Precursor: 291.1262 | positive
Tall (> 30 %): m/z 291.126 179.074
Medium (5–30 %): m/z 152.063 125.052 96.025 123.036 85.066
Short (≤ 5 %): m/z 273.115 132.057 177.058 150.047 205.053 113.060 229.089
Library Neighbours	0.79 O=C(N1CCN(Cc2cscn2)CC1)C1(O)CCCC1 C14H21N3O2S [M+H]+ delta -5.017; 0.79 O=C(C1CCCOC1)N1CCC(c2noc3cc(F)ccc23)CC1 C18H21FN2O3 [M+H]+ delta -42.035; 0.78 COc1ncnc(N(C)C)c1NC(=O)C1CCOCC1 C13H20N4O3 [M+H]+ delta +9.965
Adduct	[M+H]+
Formula	C14H15FN4O2
Precursor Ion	C14H16FN4O2+
Neutral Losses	H2O (water) to 273.115
Rdbe	9
Smiles	O=C(Nc1cnn(-c2ncccc2F)c1)C1CCOCC1
Instrument	Bruker timsTOF Pro 2
Collision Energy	stepped 20/40/60 eV
Ccs	169.5
